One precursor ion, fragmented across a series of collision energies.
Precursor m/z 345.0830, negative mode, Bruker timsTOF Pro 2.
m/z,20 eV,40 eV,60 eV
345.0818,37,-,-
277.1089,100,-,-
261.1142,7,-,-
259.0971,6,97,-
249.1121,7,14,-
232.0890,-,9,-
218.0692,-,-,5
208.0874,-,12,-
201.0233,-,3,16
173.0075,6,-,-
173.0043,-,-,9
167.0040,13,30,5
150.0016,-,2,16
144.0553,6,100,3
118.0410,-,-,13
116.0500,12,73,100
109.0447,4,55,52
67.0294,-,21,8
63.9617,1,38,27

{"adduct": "[M-H]-", "fragments": "150.0016 C7H4NOS-, 144.0553 C8H6N3-, 67.0294 C3H3N2-, 63.9617 O2S-", "formula": "C16H15FN4O2S", "smiles": "O=S(=O)(Cc1ccccc1F)NCc1ccc(-n2cccn2)nc1", "name": "1-(2-fluorophenyl)-N-{[6-(1H-pyrazol-1-yl)pyridin-3-yl]methyl}methanesulfonamide"}
